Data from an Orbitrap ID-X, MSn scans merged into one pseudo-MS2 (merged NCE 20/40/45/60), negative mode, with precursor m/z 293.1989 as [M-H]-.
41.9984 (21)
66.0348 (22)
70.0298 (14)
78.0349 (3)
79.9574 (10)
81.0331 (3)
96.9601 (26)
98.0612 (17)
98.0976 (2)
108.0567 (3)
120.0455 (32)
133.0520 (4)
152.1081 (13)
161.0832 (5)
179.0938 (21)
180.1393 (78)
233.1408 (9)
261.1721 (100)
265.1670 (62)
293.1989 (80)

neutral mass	294.2056
formula	C15H26N4O2
fragments	265.1670 C13H21N4O2-; 261.1721 C14H21N4O-; 180.1393 C11H18NO-; 179.0938 C8H11N4O-; 66.0348 C4H4N-
smiles	n1[nH]ncc1CC1(C(=O)NCC(CC)(CC)OC)CCC1
